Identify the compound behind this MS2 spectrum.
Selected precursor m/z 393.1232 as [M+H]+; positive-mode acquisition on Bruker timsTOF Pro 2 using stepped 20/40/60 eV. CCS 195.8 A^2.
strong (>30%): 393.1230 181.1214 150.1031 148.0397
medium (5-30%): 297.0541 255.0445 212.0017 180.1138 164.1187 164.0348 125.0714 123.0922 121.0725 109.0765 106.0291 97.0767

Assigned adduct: [M+H]+. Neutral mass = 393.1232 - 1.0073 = 392.1159 Da.
Elemental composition C17H20N4O5S (+1.2 ppm, RDBE 10), picked from 161 formulas within 10 ppm.
Reading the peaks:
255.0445 C10H11N2O4S+, loss of C7H10N2O
212.0017 C8H6NO4S+, loss of C9H15N3O
150.1031 C8H12N3+, loss of C9H9NO5S
148.0397 C8H6NO2+, loss of C9H15N3O3S
125.0714 C6H9N2O+, loss of C11H12N2O4S
123.0922 C7H11N2+, loss of C10H10N2O5S
97.0767 C5H9N2+, loss of C12H12N2O5S
Q: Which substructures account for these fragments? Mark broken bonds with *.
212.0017 *S(=O)(=O)c1ccc2c(c1)NC(=O)CO2
148.0397 *c1ccc2c(c1)NC(=O)CO2
125.0714 *OC(*)c1cnn(CC)c1
123.0922 *CC(*)c1cnn(CC)c1
These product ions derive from CCn1cc(C2CN(S(=O)(=O)c3ccc4c(c3)NC(=O)CO4)CCO2)cn1, molecular formula C17H20N4O5S.
